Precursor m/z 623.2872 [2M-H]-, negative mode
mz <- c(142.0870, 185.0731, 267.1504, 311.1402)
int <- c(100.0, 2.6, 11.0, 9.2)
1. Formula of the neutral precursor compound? C18H20N2O3
2. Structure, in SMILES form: C1C(C)C(C)(C(=O)O)CN1C(=O)c1c[nH]cc1-c1ccccc1
3. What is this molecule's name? (3S,4S)-3,4-dimethyl-1-(4-phenyl-1H-pyrrole-3-carbonyl)pyrrolidine-3-carboxylic acid
4. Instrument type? Bruker timsTOF Pro 2
5. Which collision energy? 60 eV
6. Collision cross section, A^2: 259.5
